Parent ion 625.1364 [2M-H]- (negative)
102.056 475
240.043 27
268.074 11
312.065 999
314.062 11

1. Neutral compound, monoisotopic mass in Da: 313.0717
2. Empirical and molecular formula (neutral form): C14H16ClNO5
3. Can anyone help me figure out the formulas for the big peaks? 312.065 C14H15ClNO5-; 102.056 C4H8NO2-
4. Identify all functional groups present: carboxylic acid; amide; benzene ring; aryl chloride
5. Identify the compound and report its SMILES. CCN(CC(=O)O)C(=O)Cc1cc(Cl)c2c(c1)OCCO2
6. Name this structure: 2-[2-(8-chloro-2,3-dihydro-1,4-benzodioxin-6-yl)-N-ethylacetamido]acetic acid
7. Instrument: Bruker timsTOF Pro 2
8. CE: stepped 20/40/60 eV
9. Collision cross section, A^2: 226.5
